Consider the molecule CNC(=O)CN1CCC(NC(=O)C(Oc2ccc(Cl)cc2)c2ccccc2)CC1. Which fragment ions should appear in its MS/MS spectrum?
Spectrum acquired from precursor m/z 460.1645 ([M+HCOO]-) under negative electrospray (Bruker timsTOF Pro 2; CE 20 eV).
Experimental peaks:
|m/z|Intensity|ion|
|-----|-----|-----|
|126.9954|2|C6H4ClO-|
|196.1089|18|C9H14N3O2-|
|217.0432|3|C13H10ClO-|
|280.1223|66|C14H19ClN3O-|
|414.1592|100|C22H25ClN3O3-|
